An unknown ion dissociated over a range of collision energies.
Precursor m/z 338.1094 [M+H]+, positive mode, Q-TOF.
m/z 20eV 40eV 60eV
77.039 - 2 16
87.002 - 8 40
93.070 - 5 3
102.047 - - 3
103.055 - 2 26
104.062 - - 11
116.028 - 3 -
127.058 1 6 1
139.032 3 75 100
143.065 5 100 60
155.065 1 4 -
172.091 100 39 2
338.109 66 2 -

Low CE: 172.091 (C7H14N3S+) most intense. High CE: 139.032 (C6H7N2S+) most intense.
Predicted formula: C16H20ClN3OS
Structural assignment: Cc1ccc(CC(=O)NCc2nnc(C(C)(C)C)s2)cc1Cl
